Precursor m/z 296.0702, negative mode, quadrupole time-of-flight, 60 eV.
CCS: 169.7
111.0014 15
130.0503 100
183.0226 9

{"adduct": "[M-H]-", "candidate_formulas": "C14H16ClNO4 (+2.3 ppm), C15H11N3O4 (+8.5 ppm), C17H12FNO3 (-8.9 ppm); 47 CHNOPSFCl formulas within 10 ppm", "formula": "C14H16ClNO4", "fragments": "130.0503 C5H8NO3-; 111.0014 C6H4Cl-", "name": "4-[3-(4-chlorophenyl)propanoyl]morpholine-3-carboxylic acid", "smiles": "O=C(O)C1COCCN1C(=O)CCc1ccc(Cl)cc1"}
